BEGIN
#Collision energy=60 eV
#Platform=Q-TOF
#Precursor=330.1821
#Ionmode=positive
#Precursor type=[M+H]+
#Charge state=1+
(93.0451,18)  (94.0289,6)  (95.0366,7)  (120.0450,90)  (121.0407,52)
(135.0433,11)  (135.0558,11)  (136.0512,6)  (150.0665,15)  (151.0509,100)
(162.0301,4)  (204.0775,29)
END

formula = C18H23N3O3
smiles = COc1cnccc1-c1noc(C2CC(O)(C3CCCCC3)C2)n1
